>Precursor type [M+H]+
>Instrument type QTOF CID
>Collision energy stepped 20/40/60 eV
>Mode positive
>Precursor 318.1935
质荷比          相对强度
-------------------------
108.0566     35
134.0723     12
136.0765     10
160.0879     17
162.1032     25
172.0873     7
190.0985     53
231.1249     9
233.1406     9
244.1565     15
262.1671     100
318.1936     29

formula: C16H23N5O2
smiles: CCC(=O)N1CCN(C(=O)C2CCN(c3cnccn3)CC2)C1
